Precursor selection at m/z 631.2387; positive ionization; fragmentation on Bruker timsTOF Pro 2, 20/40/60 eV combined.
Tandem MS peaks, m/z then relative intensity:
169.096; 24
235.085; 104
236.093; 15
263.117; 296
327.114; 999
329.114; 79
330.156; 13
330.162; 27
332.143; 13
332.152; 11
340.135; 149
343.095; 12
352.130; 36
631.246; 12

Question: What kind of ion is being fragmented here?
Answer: [2M+Na]+
Question: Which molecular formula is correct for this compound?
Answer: C16H20N2O2S
Question: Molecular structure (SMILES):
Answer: Cc1cc(C(=O)NCCCS(C)=O)c2nccc(C)c2c1
